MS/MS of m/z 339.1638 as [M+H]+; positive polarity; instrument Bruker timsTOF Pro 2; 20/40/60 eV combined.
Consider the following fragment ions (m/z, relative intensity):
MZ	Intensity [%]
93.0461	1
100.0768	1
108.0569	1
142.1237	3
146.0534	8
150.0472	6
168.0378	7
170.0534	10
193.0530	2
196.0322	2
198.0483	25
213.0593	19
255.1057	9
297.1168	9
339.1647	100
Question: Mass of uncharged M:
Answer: 338.1554
Question: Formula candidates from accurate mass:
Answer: C16H20F2N4O2 (+3.2 ppm), C21H23ClN2 (+4.6 ppm), C12H27N4O3PS (+7.0 ppm), C19H27FS2 (+8.0 ppm); 44 CHNOPSFCl formulas within 10 ppm
Question: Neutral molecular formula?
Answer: C16H20F2N4O2
Question: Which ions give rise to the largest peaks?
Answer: 297.1168 C13H15F2N4O2+; 255.1057 C11H13F2N4O+; 213.0593 C8H7F2N4O+; 198.0483 C8H6F2N3O+; 170.0534 C7H6F2N3+; 168.0378 C7H4F2N3+
Question: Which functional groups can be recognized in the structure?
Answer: amide, pyridine
Question: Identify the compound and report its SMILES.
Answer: CC(C)N(C(=O)c1ccc2nnc(C(F)F)n2c1)C1CCOCC1
